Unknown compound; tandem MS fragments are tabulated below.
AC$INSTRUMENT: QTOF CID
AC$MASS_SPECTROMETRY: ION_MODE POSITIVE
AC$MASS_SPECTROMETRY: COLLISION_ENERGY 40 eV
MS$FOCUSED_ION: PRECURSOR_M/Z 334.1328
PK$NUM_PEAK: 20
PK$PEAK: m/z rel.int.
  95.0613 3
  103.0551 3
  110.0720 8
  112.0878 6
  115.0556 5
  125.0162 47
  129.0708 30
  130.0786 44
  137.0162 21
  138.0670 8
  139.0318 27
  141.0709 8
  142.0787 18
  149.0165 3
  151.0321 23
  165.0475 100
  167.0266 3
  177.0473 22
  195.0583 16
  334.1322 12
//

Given [M+H]+, one obtains M = 334.1328 - 1.0073 = 333.1255 Da.
Of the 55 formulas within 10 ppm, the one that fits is C17H20ClN3O2 (+3.4 ppm, RDBE 9).
Proposed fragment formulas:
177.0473 C11H10Cl+, loss of C6H11N3O2
165.0475 C10H10Cl+, loss of C7H11N3O2
151.0321 C9H8Cl+, loss of C8H13N3O2
139.0318 C8H8Cl+, loss of C9H13N3O2
130.0786 C10H10+, loss of C7H11ClN3O2
129.0708 C10H9+, loss of C7H12ClN3O2
125.0162 C7H6Cl+, loss of C10H15N3O2; chlorobenzyl
ID: CCn1cc(NC(=O)C2(c3cccc(Cl)c3)CCOCC2)cn1  FORMULA: C17H20ClN3O2
